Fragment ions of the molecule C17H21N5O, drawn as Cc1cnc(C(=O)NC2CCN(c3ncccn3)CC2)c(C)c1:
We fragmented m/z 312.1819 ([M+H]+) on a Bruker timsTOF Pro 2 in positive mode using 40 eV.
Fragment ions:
| m/z | rel. int. | ion |
|---|---|---|
| 77.040 | 31 | C6H5+ |
| 79.030 | 72 | C4H3N2+ |
| 79.055 | 39 |  |
| 81.046 | 30 | C4H5N2+ |
| 96.057 | 35 | C4H6N3+ |
| 106.066 | 384 | C7H8N+ |
| 107.061 | 20 | C6H7N2+ |
| 108.056 | 999 | C5H6N3+ |
| 124.077 | 22 |  |
| 134.072 | 854 | C7H8N3+ |
| 147.080 | 49 |  |
| 160.087 | 67 | C9H10N3+ |
| 162.103 | 678 | C9H12N3+ |
